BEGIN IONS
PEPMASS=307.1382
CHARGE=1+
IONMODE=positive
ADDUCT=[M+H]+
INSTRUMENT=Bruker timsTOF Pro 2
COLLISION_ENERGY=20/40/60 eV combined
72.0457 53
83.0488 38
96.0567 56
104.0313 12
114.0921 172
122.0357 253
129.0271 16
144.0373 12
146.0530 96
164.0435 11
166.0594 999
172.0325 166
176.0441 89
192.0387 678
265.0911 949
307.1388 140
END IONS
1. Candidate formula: C12H17F3N4O2
2. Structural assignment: CCN(C(=O)C(=O)Nc1ccn(CC(F)(F)F)n1)C(C)C
